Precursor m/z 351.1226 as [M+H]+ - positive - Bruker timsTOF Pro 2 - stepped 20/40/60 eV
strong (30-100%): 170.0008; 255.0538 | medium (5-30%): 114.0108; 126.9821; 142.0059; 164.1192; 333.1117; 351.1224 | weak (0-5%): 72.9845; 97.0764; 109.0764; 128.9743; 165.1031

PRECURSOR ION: C16H20ClN4O3+
FORMULA: C16H19ClN4O3
RDBE: 9
NAME: 5-chloro-N-[(2R,3S)-2-(1,5-dimethyl-1H-pyrazol-4-yl)oxolan-3-yl]-6-methoxypyridine-3-carboxamide
SMILES: COc1ncc(C(=O)NC2CCOC2c2cnn(C)c2C)cc1Cl
